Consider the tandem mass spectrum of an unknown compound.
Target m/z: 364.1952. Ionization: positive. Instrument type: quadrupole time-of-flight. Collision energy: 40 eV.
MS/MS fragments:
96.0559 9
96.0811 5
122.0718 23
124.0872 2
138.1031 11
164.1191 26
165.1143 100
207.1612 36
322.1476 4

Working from [M+H]+: M = 364.1952 - 1.0073 = 363.1879 Da.
38 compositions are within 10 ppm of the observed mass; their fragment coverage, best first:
C18H23F2N5O +2.4 ppm, 100%
C12H25N7O6 +3.6 ppm, 100%
C16H29NO8 -3.8 ppm, 100%
C21H22FN5 +5.5 ppm, 100%
C17H25N5O4 -7.5 ppm, 100%
Coverage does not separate C18H23F2N5O from C12H25N7O6; the formula is C18H23F2N5O (+2.4 ppm, RDBE 9).
Fragment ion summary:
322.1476 C15H18F2N5O+, loss of propene (C3H6)
138.1031 C7H12N3+, loss of C11H12F2N2O
122.0718 C6H8N3+, loss of C12H16F2N2O
96.0811 C6H10N+, loss of C12H14F2N4O
96.0559 C4H6N3+, loss of C14H18F2N2O
The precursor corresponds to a C18H23F2N5O species with structure CC(C)n1cnnc1C1CCCN(CC(=O)Nc2cc(F)ccc2F)C1.
